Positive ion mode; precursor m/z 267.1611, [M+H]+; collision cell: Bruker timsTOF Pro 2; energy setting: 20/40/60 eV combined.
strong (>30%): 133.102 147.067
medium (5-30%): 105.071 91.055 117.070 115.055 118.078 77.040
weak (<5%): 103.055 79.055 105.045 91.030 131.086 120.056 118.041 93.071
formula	C16H18N4
smiles	Cc1cc(C)c(CNc2nc(C)cc(C#N)n2)c(C)c1
